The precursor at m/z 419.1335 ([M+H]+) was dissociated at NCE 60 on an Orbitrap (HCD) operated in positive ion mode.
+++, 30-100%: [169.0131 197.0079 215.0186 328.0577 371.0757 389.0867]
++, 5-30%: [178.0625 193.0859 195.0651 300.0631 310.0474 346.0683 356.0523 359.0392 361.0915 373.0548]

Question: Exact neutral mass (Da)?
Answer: 418.1264
Question: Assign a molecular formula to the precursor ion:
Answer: C21H23O9+
Question: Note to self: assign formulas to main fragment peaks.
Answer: 389.0867 C19H17O9+; 371.0757 C19H15O8+; 361.0915 C18H17O8+; 195.0651 C10H11O4+; 193.0859 C11H13O3+; 178.0625 C10H10O3+
Question: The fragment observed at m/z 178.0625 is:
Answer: C10H10O3+
Question: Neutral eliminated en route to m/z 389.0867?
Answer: C2H6
Question: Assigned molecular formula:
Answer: C21H22O9
Question: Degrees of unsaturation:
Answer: 11
Question: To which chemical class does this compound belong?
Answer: Flavonoids
Question: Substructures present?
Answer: phenol; methoxy; benzene ring
Question: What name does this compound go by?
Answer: Gardenin A
Question: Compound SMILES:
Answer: COc1cc(-c2cc(=O)c3c(O)c(OC)c(OC)c(OC)c3o2)cc(OC)c1OC
